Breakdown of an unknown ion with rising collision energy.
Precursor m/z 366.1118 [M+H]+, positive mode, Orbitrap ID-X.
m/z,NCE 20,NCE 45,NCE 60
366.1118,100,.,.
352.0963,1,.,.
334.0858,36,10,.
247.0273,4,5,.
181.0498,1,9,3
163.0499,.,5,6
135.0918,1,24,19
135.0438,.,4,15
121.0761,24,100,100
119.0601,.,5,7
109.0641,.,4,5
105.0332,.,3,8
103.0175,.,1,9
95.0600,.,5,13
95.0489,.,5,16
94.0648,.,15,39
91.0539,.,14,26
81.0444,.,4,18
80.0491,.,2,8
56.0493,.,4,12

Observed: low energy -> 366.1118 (C16H20N3O5S+) base peak; high energy -> 121.0761 (C7H9N2+) base peak.
Question: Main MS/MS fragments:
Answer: 334.0858 C15H16N3O4S+, 135.0438 C8H7O2+, 121.0761 C7H9N2+, 95.0600 C5H7N2+, 94.0648 C6H8N+, 91.0539 C7H7+, 81.0444 C4H5N2+, 56.0493 C3H6N+
Question: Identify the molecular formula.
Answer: C16H19N3O5S
Question: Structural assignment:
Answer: COC(=O)c1ccc(OC)c(S(=O)(=O)NC2CCn3nccc3C2)c1
